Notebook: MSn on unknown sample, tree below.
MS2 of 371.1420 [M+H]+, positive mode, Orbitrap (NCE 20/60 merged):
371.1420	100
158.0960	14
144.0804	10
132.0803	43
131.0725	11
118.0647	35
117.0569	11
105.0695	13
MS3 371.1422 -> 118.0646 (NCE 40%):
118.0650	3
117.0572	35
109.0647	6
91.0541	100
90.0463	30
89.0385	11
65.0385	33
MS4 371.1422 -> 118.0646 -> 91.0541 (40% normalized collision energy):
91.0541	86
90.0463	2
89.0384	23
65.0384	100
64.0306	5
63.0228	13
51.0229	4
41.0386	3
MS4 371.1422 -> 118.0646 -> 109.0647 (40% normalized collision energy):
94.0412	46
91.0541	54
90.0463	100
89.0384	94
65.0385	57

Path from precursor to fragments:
C20H23N2O3S+ -(C12H15NO3S)-> C8H8N+ -(CHN)-> C7H7+
FORMULA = C20H22N2O3S
SMILES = Cc1ccc(N2C(=O)N(c3cccc(C)c3C)C3CS(=O)(=O)CC32)cc1
